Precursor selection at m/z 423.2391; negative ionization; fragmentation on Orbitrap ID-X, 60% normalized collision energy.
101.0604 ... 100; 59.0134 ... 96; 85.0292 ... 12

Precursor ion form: [M-H]-
Formula: C23H36O7
Likely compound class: Hydroxy acids and derivatives / Medium-chain hydroxy acids and derivatives
Which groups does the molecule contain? carboxylic acid; ester; alcohol
Assigned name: pravastatin
Elucidated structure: CCC(C)C(=O)OC1CC(O)C=C2C=CC(C)C(CCC(O)CC(O)CC(=O)O)C21
